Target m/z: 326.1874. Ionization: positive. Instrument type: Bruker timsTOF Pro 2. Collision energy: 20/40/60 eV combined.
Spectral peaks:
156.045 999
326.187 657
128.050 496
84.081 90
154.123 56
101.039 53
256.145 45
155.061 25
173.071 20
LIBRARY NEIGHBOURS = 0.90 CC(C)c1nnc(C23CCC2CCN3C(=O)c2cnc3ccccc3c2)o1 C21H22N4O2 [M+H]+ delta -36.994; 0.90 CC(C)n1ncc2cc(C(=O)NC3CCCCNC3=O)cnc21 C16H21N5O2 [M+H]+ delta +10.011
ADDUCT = [M+H]+
FORMULA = C19H23N3O2
FRAGMENTS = 256.145 C15H18N3O+, 156.045 C10H6NO+, 154.123 C9H16NO+, 128.050 C9H6N+, 84.081 C5H10N+
GROUPS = amide; benzene ring; pyridine; piperidine
SMILES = CC(C)C(=O)N1CCC(NC(=O)c2cccc3cccnc23)CC1
NAME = N-[1-(2-methylpropanoyl)piperidin-4-yl]quinoline-8-carboxamide
